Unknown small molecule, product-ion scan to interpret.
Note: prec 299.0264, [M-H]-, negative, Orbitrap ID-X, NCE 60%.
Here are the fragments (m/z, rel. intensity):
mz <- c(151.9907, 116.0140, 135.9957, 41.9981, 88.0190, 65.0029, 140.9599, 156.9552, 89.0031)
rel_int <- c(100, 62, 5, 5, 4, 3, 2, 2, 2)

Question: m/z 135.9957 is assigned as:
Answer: C7H3ClN-
Question: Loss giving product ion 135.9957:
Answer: C5H9NO3S
Question: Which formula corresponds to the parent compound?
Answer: C12H13ClN2O3S
Question: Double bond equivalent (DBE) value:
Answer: 7
Question: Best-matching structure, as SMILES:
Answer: c1(Cl)cc(S(=O)(=O)NC(=O)C(C)(C)C)ccc1C#N
